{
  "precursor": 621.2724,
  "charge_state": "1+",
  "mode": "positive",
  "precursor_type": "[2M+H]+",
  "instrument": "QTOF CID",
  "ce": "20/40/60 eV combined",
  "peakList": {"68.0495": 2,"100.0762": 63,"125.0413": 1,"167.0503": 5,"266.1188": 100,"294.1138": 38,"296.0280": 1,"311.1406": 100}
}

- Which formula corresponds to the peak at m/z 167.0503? C9H8FO2+
- Provide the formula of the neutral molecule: C15H19FN2O4
- Structural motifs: amide, methoxy, benzene ring, pyrrolidine, aryl fluoride
- Top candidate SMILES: COC1CC(C(N)=O)N(C(=O)CCOc2ccccc2F)C1
